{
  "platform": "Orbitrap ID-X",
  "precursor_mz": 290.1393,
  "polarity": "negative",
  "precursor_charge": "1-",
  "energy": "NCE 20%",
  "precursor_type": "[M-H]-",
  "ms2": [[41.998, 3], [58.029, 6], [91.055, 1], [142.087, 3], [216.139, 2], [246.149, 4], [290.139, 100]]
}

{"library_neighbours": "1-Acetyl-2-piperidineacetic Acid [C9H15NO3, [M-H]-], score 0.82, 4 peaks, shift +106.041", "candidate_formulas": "C11H22ClN5O2 (+1.3 ppm), C16H21NO4 (-1.7 ppm), C10H22N5O3P (+1.9 ppm), C17H22FNS (+3.0 ppm), C9H21N7O2S (-4.0 ppm); 9 CHNOPSFCl formulas within 5 ppm", "formula": "C16H21NO4", "fragments": "246.149 C15H20NO2-, 58.029 C2H4NO-", "neutral_losses": "CO2 (carbon dioxide) to 246.149", "smiles": "c1c(CCNC(=O)CC2CCCCO2)cccc1C(=O)O"}
